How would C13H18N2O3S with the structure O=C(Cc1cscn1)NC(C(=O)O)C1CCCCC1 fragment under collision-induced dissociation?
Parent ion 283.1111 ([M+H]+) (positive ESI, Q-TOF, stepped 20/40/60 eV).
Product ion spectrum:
strong (>30%): 237.106 [C12H17N2OS+] 143.028 [C5H7N2OS+] 98.006 [C4H4NS+]
medium (5-30%): 283.112 [C13H19N2O3S+] 158.118 [C8H16NO2+] 126.001 [C5H4NOS+] 112.113 [C7H14N+] 95.086 [C7H11+] 70.996
weak (<5%): 125.018 [C5H5N2S+] 93.070 [C7H9+] 67.055 [C5H7+]
